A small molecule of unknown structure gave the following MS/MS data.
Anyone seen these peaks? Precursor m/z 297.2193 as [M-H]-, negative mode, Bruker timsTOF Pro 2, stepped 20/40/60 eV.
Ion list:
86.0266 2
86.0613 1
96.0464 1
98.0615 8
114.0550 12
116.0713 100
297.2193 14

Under [M-H]-, neutral M equals 297.2193 + 1.0073 = 298.2266 Da.
Within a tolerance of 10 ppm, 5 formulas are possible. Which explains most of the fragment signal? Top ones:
C16H30N2O3 +3.1 ppm, 99%
C14H27FN6 -5.2 ppm, 2%
C16H30F4 -6.0 ppm, 0%
C9H27FN8O2 +8.3 ppm, 82%
C11H28F2N6O -9.0 ppm, 81%
Fragment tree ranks C16H30N2O3 first (+3.1 ppm, RDBE 3).
Major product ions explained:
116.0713 C5H10NO2-, loss of C11H19NO
114.0550 C5H8NO2-, loss of C11H21NO
98.0615 C5H8NO-, loss of C11H21NO2
Parts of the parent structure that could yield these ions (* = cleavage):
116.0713 *N1CC(O)CC1CO
114.0550 *N1CC(O)CC1CO
Our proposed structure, CC(C)C1CCCC(NC(=O)N2CC(O)CC2CO)CC1, matches the formula C16H30N2O3.
